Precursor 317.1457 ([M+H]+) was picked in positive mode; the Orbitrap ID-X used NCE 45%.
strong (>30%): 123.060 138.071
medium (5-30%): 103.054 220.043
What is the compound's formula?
C18H18F2N2O
What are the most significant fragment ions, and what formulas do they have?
138.071 C8H9FN+; 123.060 C8H8F+; 103.054 C8H7+
Molecular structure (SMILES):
CC(C(=O)Nc1ccc2c(c1F)CCNC2)c1ccccc1F
